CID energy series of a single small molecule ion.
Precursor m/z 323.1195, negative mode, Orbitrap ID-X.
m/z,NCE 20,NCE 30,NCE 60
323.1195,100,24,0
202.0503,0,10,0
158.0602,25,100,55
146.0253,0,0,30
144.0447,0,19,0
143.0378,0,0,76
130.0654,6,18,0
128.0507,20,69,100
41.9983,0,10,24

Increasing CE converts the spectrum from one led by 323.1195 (C19H16FN2O2-) to one led by 128.0507 (C9H6N-).
Precursor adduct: [M-H]-
What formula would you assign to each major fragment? 158.0602 C10H8NO-, 144.0447 C9H6NO-, 143.0378 C9H5NO-, 130.0654 C9H8N-, 128.0507 C9H6N-, 41.9983 CNO-
Candidate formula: C19H17FN2O2
Structure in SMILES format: c1(OC)ccc2nccc(C(=O)NCCc3ccc(F)cc3)c2c1
Name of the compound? N-[2-(4-fluorophenyl)ethyl]-6-methoxyquinoline-4-carboxamide
